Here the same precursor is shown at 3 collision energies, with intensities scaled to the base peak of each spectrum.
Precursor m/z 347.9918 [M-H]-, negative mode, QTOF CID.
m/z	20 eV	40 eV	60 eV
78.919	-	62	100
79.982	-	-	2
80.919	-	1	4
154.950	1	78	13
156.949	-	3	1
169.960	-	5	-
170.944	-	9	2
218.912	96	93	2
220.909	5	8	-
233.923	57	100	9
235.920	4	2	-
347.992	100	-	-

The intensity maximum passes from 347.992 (C12H15BrNO4S-) at low energy to 78.919 (Br-) at high energy.
Molecular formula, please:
C12H16BrNO4S
Name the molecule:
2-(4-bromobenzenesulfonamido)-3-methylpentanoic acid
Enter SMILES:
CCC(C)C(NS(=O)(=O)c1ccc(Br)cc1)C(=O)O
